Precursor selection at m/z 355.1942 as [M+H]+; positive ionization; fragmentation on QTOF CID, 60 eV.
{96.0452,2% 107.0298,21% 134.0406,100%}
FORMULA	C20H23FN4O
PRECURSOR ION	C20H24FN4O+
FRAGMENTS	134.0406 C8H5FN+; 107.0298 C7H4F+
SMILES	CN(C)Cc1cc(OC2CCN(Cc3cccc(C#N)c3F)C2)ccn1
